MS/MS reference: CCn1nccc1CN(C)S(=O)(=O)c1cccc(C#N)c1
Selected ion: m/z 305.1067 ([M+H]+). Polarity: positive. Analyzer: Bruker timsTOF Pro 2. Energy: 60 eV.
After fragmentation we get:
+++, 30-100%: 81.045 [C4H5N2+]; 95.061 [C5H7N2+]; 102.034 [C7H4N+]; 110.072 [C5H8N3+]; 124.087 [C6H10N3+] | ++, 5-30%: 82.053 [C4H6N2+]; 83.061 [C4H7N2+]; 109.076 [C6H9N2+]
CCS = 171.8
